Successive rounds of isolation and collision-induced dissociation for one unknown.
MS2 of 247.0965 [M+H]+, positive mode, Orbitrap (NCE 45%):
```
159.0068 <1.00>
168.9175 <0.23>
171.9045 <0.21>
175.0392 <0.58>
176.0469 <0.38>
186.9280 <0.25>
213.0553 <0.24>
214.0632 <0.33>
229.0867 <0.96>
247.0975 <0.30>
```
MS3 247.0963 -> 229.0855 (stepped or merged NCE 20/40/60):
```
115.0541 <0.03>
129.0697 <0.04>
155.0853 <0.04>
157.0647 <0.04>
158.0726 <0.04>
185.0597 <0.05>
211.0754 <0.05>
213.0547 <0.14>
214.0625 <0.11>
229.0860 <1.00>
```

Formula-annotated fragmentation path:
C14H15O4+ -(H2O)-> C14H13O3+
1. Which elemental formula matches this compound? C14H14O4
2. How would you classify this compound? Coumarins and derivatives / Pyranocoumarins
3. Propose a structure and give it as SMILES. CC1(C)Oc2cc3oc(=O)ccc3cc2CC1O
4. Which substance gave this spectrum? Decursinol
5. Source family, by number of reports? Apiaceae
